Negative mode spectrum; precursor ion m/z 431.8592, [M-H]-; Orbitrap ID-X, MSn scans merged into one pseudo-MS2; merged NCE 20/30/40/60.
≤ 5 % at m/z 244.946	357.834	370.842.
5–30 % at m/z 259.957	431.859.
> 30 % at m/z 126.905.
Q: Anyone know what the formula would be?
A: C9H9I2NO3
Q: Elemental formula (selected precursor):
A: C9H8I2NO3-
Q: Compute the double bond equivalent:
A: 5
Q: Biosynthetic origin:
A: Amino acids and Peptides > Small peptides > Aminoacids
Q: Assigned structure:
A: NC(Cc1cc(I)c(O)c(I)c1)C(=O)O
Q: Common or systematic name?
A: 3,5-Diiodo-L-tyrosine
